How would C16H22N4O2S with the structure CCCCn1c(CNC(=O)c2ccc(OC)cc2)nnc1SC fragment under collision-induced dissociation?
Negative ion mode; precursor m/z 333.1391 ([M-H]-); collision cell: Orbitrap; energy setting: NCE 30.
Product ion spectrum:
mass=97.0764 | relInt=1000;
mass=277.0753 | relInt=334;
mass=333.1375 | relInt=213;
mass=55.0295 | relInt=140
